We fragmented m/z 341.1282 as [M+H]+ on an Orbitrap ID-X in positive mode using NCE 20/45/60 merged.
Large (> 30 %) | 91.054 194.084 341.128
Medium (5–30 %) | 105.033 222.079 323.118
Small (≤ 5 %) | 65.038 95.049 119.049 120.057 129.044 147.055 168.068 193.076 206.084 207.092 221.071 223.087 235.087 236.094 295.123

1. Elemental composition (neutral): C22H16N2O2
2. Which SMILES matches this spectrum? O=C(COc1cccc(-c2cnc3ccccc3n2)c1)c1ccccc1
